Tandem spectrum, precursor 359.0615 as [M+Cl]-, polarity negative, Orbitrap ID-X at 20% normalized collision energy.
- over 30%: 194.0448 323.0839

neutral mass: 324.0922
formula: C15H14F2N2O4
precursor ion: C15H14ClF2N2O4-
smiles: OCc1cc(=O)c(OC)cn1CC(=O)Nc1ccc(F)cc1F
